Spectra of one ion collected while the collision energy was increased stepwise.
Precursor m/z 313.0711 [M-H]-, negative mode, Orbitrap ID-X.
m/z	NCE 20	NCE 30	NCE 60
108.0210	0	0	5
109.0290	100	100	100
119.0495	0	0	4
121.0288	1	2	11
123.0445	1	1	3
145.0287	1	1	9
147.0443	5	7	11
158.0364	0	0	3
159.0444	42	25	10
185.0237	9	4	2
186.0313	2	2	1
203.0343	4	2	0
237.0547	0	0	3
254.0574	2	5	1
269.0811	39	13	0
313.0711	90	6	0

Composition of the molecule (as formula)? C17H14O6. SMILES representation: O=C(O)C=Cc1ccc(O)c(O)c1C=Cc1ccc(O)c(O)c1. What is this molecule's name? salvianolic acid F.
